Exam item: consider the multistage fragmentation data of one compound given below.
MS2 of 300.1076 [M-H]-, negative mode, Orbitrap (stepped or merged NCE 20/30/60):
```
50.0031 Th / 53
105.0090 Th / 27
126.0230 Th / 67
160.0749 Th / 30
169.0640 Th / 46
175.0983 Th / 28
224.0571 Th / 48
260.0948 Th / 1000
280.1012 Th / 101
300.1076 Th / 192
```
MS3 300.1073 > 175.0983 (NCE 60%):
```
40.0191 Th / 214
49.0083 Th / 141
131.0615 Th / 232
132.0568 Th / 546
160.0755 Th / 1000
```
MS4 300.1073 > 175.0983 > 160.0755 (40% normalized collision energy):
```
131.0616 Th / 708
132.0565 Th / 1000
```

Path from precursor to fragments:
C12H13F3N5O- -(C3H2F3NO)-> C9H11N4- -(CH3)-> C8H8N4-
- Give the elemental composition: C12H14F3N5O
- In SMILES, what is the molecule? Cc1nn(C)c(C)c1-c1cc(C(=O)NCC(F)(F)F)[nH]n1
